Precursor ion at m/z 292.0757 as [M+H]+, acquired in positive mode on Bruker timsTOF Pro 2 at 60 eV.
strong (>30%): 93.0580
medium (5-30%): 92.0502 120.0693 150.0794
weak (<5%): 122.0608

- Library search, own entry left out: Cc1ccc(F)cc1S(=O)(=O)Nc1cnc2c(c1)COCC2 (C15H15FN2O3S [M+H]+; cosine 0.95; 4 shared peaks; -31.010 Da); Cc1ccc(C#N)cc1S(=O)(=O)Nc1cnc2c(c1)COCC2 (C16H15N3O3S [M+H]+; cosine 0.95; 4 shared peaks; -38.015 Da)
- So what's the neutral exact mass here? 291.0678
- Write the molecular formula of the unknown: C13H13N3O3S
- Give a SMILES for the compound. O=S(=O)(Nc1cnc2c(c1)COCC2)c1cccnc1
